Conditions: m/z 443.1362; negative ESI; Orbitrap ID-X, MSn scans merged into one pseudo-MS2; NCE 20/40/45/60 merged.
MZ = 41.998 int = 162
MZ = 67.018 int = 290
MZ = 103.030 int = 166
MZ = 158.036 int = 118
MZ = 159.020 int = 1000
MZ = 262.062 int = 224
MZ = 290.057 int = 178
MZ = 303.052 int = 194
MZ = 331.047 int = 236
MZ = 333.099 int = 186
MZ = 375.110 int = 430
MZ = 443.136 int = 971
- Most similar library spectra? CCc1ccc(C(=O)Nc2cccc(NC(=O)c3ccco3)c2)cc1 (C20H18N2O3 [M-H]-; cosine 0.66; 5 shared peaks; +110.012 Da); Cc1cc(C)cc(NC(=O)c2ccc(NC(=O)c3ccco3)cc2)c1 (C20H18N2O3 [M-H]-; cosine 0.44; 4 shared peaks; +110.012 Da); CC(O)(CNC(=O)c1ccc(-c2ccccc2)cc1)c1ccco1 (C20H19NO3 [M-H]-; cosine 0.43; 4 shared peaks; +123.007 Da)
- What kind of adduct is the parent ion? [M-H]-
- Deduce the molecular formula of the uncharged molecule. C24H20N4O5
- Composition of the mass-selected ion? C24H19N4O5-
- Diagnostic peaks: 41.998 = cyanate
- Tentative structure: CCCN1C(=O)COc2ccc(-c3noc(-c4cccc(NC(=O)c5ccco5)c4)n3)cc21
- Identify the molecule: N-{3-[3-(3-OXO-4-PROPYL-3,4-DIHYDRO-2H-1,4-BENZOXAZIN-6-YL)-1,2,4-OXADIAZOL-5-YL]PHENYL}FURAN-2-CARBOXAMIDE
